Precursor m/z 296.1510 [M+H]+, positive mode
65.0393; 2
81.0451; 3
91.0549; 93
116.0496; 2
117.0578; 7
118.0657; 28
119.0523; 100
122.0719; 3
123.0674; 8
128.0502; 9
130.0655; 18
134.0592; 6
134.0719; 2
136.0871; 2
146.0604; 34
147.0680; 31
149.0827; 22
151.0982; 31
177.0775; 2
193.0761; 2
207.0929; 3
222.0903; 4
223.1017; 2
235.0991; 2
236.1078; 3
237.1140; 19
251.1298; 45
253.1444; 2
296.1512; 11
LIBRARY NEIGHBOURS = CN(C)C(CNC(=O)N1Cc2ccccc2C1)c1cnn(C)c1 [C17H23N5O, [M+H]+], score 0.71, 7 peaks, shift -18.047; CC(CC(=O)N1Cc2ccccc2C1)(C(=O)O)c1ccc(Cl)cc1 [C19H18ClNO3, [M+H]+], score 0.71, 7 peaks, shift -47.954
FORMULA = C16H17N5O
FRAGMENTS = 151.0982 C7H11N4+; 149.0827 C7H9N4+; 147.0680 C7H7N4+; 146.0604 C9H8NO+; 130.0655 C9H8N+; 128.0502 C9H6N+; 118.0657 C8H8N+; 91.0549 C7H7+
DIAGNOSTIC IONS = 91.0549 = benzyl/tropylium
GROUPS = amide; benzene ring; pyrazole
SMILES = CCc1nn(C)c2[nH]nc(NC(=O)C3Cc4ccccc43)c12
INSTRUMENT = Bruker timsTOF Pro 2
COLLISION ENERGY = 20/40/60 eV combined
CCS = 175.6
